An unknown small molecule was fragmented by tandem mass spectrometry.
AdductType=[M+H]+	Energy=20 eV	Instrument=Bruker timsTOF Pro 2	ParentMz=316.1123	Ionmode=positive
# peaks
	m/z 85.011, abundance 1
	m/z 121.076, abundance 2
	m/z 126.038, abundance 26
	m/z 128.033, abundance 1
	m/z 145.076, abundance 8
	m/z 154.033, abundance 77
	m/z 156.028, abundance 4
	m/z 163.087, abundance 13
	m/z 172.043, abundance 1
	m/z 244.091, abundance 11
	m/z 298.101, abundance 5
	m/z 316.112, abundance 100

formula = C16H17N3O2S
rdbe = 10
groups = amide; lactam; benzene ring; thiazole
smiles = Cc1nc(CC(=O)N2CCC(=O)Nc3ccccc32)c(C)s1
